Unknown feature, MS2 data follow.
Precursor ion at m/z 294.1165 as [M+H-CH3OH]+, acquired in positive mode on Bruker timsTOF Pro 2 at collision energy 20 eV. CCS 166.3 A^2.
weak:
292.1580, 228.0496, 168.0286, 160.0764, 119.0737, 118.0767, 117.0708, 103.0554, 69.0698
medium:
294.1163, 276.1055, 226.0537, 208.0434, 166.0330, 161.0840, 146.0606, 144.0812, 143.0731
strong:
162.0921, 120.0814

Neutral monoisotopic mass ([M+H-CH3OH]+): 294.1165 + 31.0189 = 325.1354 Da
Tolerance 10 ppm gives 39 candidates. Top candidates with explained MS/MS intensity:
C14H17F2N5O2 +1.3 ppm, 99%
C16H23NO4S +2.0 ppm, 99%
C9H20FN7O3S +6.8 ppm, 100%
C16H23NO4S and C9H20FN7O3S explain the fragments about equally well. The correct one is C16H23NO4S (+2.0 ppm, RDBE 6).
Can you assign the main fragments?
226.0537 C10H12NO3S+, loss of C5H8
208.0434 C10H10NO2S+, loss of C5H10O
166.0330 C8H8NOS+, loss of C7H12O2
162.0921 C10H12NO+, loss of C5H8O2S
161.0840 C10H11NO+, loss of C5H9O2S
146.0606 C9H8NO+, loss of C6H12O2S
120.0814 C8H10N+, loss of C7H10O3S
Candidate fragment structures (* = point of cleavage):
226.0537 *C(C)c1cccc(NC(=O)CS(*)(=O)=O)c1
162.0921 *CC(=O)Nc1cccc(C(*)C)c1
161.0840 *CC(=O)Nc1cccc(C(*)C)c1
146.0606 *C(=O)Nc1cccc(C(*)C)c1
The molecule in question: 2-(cyclopentanesulfonyl)-N-[3-(1-methoxyethyl)phenyl]acetamide (C16H23NO4S), SMILES COC(C)c1cccc(NC(=O)CS(=O)(=O)C2CCCC2)c1.
